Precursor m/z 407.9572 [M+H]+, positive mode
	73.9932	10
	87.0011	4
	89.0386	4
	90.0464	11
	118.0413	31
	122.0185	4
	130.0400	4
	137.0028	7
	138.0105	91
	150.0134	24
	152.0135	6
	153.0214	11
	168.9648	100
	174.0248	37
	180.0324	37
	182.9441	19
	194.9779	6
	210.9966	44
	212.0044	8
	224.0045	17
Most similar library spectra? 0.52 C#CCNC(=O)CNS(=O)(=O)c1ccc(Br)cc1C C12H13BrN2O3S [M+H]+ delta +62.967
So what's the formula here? C16H11BrClN3OS
Identity: 1-(4-bromophenyl)-2-{[3-(2-chlorophenyl)-1H-1,2,4-triazol-5-yl]sulfanyl}ethanone
Canonical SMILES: Brc1ccc(C(=O)CSc2n[nH]c(-c3ccccc3Cl)n2)cc1
MS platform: Orbitrap ID-X
Which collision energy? 60% (normalized)
